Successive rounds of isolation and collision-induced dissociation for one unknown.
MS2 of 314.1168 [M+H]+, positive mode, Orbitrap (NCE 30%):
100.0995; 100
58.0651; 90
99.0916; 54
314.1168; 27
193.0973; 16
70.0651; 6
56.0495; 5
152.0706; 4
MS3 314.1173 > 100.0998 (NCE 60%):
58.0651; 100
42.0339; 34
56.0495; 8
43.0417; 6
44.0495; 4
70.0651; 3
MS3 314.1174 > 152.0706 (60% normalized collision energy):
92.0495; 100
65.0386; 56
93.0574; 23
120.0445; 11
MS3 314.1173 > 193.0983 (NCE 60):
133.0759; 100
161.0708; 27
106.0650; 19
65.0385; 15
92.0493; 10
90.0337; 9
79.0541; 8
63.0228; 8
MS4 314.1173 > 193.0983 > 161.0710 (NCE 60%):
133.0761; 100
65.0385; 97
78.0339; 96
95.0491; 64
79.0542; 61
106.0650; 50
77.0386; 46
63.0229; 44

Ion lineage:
C13H20N3O4S+ -(C8H8NO4S)-> C5H12N2+
C13H20N3O4S+ -(C5H10N2O2S)-> C8H10NO2+
{"formula": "C13H19N3O4S", "smiles": "COC(=O)c1ccc(S(=O)(=O)N2CCN(C)CC2)nc1C"}
